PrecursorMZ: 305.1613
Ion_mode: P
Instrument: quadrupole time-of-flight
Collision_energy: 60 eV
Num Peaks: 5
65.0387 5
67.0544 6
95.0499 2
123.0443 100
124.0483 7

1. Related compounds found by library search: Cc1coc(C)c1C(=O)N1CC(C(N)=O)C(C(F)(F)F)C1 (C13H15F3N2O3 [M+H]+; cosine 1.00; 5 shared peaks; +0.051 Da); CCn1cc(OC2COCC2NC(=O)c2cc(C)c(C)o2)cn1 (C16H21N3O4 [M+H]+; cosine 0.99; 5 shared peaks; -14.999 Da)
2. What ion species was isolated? [M+H]+
3. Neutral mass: 304.1535
4. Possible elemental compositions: C15H20N4O3 (+1.6 ppm), C11H24F3N2O2P (+4.2 ppm), C9H22F2N4O5 (-5.9 ppm), C15H23ClF2N2 (+7.4 ppm); 20 CHNOPSFCl formulas within 10 ppm
5. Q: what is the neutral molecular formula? C15H20N4O3
6. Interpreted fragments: 123.0443 C7H7O2+, 67.0544 C5H7+, 65.0387 C5H5+
7. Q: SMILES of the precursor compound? COC1CN(C(=O)c2c(C)coc2C)CC1c1cn(C)nn1
8. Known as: 4-[(3S,4S)-1-(2,4-dimethylfuran-3-carbonyl)-4-methoxypyrrolidin-3-yl]-1-methyl-1H-1,2,3-triazole
